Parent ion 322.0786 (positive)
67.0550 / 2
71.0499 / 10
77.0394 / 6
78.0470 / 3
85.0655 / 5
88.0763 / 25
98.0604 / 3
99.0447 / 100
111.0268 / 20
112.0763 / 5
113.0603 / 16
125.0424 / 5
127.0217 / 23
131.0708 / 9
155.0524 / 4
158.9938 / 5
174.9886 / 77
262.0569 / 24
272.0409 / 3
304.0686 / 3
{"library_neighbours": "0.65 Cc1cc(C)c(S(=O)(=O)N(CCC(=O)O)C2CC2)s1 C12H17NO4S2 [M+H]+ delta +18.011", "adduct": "[M+H]+", "candidate_formulas": "C12H17ClFN3O2S (-0.2 ppm), C12H19NO5S2 (+2.7 ppm), C10H22ClFNO3PS (-5.4 ppm); 73 CHNOPSFCl formulas within 10 ppm", "formula": "C12H19NO5S2", "fragments": "262.0569 C10H16NO3S2+; 174.9886 C6H7O2S2+; 111.0268 C6H7S+; 99.0447 C5H7O2+; 88.0763 C4H10NO+", "smiles": "s1c(C)cc(C)c1S(=O)(=O)NC(C)(COC)CC(=O)O", "instrument": "Bruker timsTOF Pro 2", "collision_energy": "stepped 20/40/60 eV", "ccs": "165.0"}
